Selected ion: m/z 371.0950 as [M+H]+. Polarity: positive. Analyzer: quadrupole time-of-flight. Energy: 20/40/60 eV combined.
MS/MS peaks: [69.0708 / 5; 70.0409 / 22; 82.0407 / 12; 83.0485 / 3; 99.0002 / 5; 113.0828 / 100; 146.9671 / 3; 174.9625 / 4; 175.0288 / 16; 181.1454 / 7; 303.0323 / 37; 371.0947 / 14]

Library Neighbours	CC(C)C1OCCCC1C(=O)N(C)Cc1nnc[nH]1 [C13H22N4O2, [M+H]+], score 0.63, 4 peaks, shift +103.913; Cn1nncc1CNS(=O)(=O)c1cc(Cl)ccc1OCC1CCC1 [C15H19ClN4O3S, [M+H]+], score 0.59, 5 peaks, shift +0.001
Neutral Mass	370.0866
Candidate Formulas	C15H19ClN4O3S (+2.9 ppm), C11H23N4O4PS2 (-5.7 ppm), C14H8F2N10O (+7.2 ppm); 152 CHNOPSFCl formulas within 10 ppm
Formula	C15H19ClN4O3S
Name	5-chloro-2-(2-cyclopropylethoxy)-N-methyl-N-[(4H-1,2,4-triazol-3-yl)methyl]benzene-1-sulfonamide
Smiles	CN(Cc1nnc[nH]1)S(=O)(=O)c1cc(Cl)ccc1OCCC1CC1
